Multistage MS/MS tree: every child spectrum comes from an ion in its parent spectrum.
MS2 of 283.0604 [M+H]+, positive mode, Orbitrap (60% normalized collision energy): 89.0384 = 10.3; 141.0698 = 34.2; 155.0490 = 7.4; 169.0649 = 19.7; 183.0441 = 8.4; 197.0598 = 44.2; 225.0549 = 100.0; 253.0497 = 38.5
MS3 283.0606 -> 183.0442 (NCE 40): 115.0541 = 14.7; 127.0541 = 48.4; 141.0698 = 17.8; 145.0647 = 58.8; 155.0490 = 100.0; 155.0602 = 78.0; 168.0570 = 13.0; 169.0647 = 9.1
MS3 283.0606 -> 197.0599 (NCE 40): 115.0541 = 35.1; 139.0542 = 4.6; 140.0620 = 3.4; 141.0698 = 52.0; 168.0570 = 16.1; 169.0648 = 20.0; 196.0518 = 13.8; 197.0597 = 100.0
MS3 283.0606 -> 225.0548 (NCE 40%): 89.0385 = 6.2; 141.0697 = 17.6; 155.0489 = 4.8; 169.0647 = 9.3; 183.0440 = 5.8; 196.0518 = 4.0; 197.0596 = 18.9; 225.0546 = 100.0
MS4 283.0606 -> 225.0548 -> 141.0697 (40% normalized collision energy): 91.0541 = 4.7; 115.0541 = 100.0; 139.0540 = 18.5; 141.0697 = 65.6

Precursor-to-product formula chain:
C16H11O5+ -(C2H2O2)-> C14H9O3+
Formula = C16H10O5
Class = Phenylpropanoids and polyketides > Isoflavonoids
Np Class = Shikimates and Phenylpropanoids / Isoflavonoids / Isoflavones
Smiles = O=c1c(-c2ccc3c(c2)OCO3)coc2cc(O)ccc12
Name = Pseudobaptigenin
Reported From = Trifolium pratense, Spatholobus suberectus, Dalbergia spruceana and others
